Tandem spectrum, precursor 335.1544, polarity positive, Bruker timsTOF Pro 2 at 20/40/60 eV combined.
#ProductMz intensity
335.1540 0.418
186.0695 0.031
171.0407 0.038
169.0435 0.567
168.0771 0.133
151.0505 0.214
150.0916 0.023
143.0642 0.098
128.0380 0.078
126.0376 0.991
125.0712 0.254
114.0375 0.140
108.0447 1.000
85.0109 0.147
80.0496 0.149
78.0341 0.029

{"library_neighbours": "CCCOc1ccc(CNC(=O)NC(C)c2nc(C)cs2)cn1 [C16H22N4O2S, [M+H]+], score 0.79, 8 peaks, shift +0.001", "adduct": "[M+H]+", "neutral_mass": "334.1463", "formula": "C16H22N4O2S", "fragments": "169.0435 C7H9N2OS+, 126.0376 C6H8NS+, 108.0447 C6H6NO+", "smiles": "CCCOc1ncccc1CNC(=O)NCc1sc(C)nc1C", "name": "3-[(2,4-dimethyl-1,3-thiazol-5-yl)methyl]-1-[(2-propoxypyridin-3-yl)methyl]urea"}
